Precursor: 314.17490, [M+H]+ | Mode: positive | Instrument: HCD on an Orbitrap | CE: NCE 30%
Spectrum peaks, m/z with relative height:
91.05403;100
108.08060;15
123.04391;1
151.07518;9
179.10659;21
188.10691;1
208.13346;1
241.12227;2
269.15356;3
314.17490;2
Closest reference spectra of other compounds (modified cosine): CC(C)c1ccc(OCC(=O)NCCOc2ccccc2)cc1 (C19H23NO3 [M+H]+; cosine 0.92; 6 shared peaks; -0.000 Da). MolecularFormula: C19H23NO3. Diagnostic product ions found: 91.05403 = benzyl/tropylium. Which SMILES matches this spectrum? CCOc1ccc(CC(=O)NCc2ccccc2)cc1OCC.
